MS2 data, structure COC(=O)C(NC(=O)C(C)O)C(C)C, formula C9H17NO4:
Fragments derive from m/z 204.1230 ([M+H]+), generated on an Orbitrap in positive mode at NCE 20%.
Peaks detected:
over 30%: 72.0804 [C4H10N+]	144.1016 [C7H14NO2+]
5 to 30%: 132.1016 [C6H14NO2+]
up to 5%: 172.0966 [C8H14NO3+]
